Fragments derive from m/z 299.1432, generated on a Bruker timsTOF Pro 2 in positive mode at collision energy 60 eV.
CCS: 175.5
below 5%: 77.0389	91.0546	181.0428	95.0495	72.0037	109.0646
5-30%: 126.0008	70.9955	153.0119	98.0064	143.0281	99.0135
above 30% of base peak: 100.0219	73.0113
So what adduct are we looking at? [M+H]+
Which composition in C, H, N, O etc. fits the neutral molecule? C14H22N2O3S
Substructures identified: amide, alcohol, thiazole
Proposed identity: N-[3-ethoxy-1-(hydroxymethyl)-2,2-dimethylcyclobutyl]-4-methyl-1,3-thiazole-5-carboxamide
Predicted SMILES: CCOC1CC(CO)(NC(=O)c2scnc2C)C1(C)C
